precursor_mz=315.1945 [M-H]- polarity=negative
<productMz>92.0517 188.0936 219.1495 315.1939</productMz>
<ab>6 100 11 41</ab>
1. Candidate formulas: C16H24N6O (+2.0 ppm), C14H29N4O2P (-3.3 ppm), C16H32N2S2 (+3.4 ppm), C11H24F4N6 (+6.1 ppm); 16 CHNOPSFCl formulas within 10 ppm
2. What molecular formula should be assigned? C16H24N6O
3. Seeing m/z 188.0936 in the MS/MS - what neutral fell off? C7H13NO
4. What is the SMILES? CCC(C)(CC)NC(=O)NC(C)c1nnnn1-c1ccccc1
5. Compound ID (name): 3-(3-methylpentan-3-yl)-1-[1-(1-phenyl-1H-1,2,3,4-tetrazol-5-yl)ethyl]urea
6. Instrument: Bruker timsTOF Pro 2
7. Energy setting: 20 eV
8. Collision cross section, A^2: 178.6
